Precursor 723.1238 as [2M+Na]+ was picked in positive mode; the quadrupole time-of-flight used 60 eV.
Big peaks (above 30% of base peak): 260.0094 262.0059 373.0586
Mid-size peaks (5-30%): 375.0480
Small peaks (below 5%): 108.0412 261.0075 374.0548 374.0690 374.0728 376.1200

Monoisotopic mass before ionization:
350.0669
What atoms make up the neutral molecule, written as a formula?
C16H15ClN2O5
Which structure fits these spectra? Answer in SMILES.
O=C(O)C1COCCN1C(=O)Cc1coc(-c2ccc(Cl)cc2)n1
